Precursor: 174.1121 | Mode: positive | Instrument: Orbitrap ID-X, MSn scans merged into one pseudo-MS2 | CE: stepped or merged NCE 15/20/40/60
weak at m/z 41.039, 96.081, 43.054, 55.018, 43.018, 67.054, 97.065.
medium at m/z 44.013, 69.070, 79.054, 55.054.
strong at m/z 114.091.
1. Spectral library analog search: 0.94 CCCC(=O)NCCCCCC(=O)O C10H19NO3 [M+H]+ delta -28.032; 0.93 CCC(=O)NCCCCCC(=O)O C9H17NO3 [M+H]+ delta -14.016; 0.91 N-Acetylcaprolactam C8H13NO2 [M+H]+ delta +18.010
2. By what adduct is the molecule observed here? [M+H]+
3. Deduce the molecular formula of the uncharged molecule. C8H15NO3
4. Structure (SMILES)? CC(=O)NCCCCCC(=O)O
5. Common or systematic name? 6-Acetamidohexanoic acid
